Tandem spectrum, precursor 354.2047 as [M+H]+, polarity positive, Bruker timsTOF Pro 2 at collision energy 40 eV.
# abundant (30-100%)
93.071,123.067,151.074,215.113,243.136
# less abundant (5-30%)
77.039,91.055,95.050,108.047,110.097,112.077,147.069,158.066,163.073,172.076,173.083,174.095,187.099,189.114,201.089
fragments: 243.136 C12H15N6+, 172.076 C11H10NO+, 163.073 C6H7N6+, 151.074 C5H7N6+, 112.077 C6H10NO+, 95.050 C6H7O+, 93.071 C7H9+, 91.055 C7H7+
formula: C18H23N7O
rdbe: 11
groups: amide; aniline nitrogen; piperidine; pyrrolidine; pyrimidine
smiles: Cn1nnc2c(N3C4CCC3CC(NC(=O)C3CC35CC5)C4)ncnc21
